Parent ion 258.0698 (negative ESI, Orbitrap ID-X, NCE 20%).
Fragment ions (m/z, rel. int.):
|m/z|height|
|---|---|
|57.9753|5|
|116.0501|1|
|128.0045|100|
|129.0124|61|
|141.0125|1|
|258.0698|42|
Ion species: [M-H]-. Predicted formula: C13H13N3OS. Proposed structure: c1ccc2c(CC3NC(=S)N(C)C3=O)c[nH]c2c1. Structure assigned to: Necrostatin-1.
